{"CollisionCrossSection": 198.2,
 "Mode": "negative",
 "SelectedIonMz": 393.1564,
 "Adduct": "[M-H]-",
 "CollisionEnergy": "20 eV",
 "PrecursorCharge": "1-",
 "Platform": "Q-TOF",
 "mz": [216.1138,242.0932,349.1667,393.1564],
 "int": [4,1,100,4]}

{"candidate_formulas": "C21H22N4O4 (-1.1 ppm), C10H24F2N6O8 (+3.3 ppm), C17H26N6OS2 (+6.9 ppm), C22H20F2N4O (+8.0 ppm); 118 CHNOPSFCl formulas within 10 ppm", "formula": "C21H22N4O4", "fragments": "349.1667 C20H21N4O2-, 216.1138 C12H14N3O-", "neutral_losses": "CO2 (carbon dioxide) to 349.1667", "groups": "carboxylic acid; amide; benzene ring; pyrazole", "name": "5-({[(2-methylphenyl)carbamoyl]methyl}(propyl)carbamoyl)-1H-indazole-3-carboxylic acid", "smiles": "Cc1ccccc1NC(=O)CN(CCC)C(=O)c1ccc2[nH]nc(C(=O)O)c2c1"}
